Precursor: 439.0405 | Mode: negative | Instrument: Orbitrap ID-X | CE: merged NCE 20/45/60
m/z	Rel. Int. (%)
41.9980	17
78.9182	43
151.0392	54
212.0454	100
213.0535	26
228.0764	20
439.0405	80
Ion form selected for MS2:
[M-H]-
Identify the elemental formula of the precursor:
C20H16BrN4O3-
Fragment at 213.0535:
C11H7N3O2-
Anyone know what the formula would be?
C20H17BrN4O3
Number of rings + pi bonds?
14
Report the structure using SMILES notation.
COc1ccc(C(=O)Nc2nccnc2C(=O)NCc2ccc(Br)cc2)cc1
Known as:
N-[(4-BROMOPHENYL)METHYL]-3-(4-METHOXYBENZAMIDO)PYRAZINE-2-CARBOXAMIDE
